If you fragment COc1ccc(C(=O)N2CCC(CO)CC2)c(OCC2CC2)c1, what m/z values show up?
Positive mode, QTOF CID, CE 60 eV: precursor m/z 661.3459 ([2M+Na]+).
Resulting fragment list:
S (> 30 %) | 342.168
M (5–30 %) | 288.120
